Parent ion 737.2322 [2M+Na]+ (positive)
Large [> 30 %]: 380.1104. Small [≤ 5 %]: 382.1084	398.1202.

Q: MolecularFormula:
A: C17H21F2NO3S
Q: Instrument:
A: Bruker timsTOF Pro 2
Q: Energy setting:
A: 20/40/60 eV combined
Q: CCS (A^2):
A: 260.7
